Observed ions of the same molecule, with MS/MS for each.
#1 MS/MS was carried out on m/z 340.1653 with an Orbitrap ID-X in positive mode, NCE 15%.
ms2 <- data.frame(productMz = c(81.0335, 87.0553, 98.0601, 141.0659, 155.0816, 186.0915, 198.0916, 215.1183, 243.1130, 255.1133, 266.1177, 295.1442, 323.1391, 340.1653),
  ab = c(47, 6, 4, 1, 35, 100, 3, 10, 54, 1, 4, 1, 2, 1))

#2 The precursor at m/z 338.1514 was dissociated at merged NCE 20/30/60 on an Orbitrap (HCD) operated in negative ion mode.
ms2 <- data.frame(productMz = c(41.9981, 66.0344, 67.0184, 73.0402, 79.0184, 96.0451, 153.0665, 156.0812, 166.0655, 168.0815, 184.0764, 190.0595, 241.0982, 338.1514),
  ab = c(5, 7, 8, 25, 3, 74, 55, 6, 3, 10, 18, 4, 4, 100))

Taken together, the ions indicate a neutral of 339.1580 from 340.1653 as [M+H]+; 339.1587 from 338.1514 as [M-H]-.
formula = C19H21N3O3
fragments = from the [M+H]+ precursor, 243.1130 C14H15N2O2+, 215.1183 C13H15N2O+, 186.0915 C12H12NO+, 155.0816 C7H11N2O2+, 81.0335 C5H5O+
smiles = O=C(CCCc1c[nH]c2ccccc12)NCC(=O)NCc1ccco1
